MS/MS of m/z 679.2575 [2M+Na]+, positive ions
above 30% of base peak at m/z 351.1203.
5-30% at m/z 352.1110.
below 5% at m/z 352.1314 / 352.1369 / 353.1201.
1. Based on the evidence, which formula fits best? C17H17FN4O2
2. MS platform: Bruker timsTOF Pro 2
3. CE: 40 eV
4. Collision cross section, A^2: 264.5
